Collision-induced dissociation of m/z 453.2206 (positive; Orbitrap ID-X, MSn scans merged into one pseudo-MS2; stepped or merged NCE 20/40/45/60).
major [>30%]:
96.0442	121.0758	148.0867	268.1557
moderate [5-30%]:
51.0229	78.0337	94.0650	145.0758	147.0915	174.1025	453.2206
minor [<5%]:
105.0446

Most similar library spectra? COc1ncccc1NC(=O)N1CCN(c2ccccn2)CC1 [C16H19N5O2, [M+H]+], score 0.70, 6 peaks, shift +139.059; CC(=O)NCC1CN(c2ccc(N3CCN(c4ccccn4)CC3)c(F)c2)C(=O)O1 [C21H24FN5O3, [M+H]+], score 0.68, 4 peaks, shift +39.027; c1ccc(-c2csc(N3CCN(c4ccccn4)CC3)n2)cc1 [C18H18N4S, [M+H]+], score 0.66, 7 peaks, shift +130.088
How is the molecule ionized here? [M+H]+
State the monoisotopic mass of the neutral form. 452.2136
From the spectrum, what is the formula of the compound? C24H26F2N6O
Structure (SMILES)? CC(NC(=O)CCc1ccc(F)c(F)c1)c1cncc(N2CCN(c3ccccn3)CC2)n1
